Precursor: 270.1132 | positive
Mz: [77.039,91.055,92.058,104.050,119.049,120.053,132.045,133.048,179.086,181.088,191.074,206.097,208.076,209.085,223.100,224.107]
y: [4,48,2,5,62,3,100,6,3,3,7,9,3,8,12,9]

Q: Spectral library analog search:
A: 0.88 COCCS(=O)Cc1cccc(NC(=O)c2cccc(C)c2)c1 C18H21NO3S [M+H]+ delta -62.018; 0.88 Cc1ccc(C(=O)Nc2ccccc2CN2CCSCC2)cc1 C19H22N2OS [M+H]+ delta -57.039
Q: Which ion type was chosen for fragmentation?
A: [M+H]+
Q: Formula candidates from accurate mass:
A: C16H15NO3 (+2.7 ppm), C8H19N3O5S (+5.1 ppm), C8H20ClN5OS (-6.6 ppm); 21 CHNOPSFCl formulas within 10 ppm
Q: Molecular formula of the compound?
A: C16H15NO3
Q: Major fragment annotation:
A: 224.107 C15H14NO+; 223.100 C15H13NO+; 209.085 C14H11NO+; 206.097 C15H12N+; 191.074 C14H9N+; 132.045 C8H6NO+; 119.049 C8H7O+; 91.055 C7H7+
Q: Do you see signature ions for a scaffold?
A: 91.055 = benzyl/tropylium; 77.039 = phenyl
Q: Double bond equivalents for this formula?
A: 10
Q: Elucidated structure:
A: Cc1cccc(C(=O)Nc2cccc(CC(=O)O)c2)c1
Q: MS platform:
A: Bruker timsTOF Pro 2
Q: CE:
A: 40 eV
Q: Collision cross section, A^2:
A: 163.8
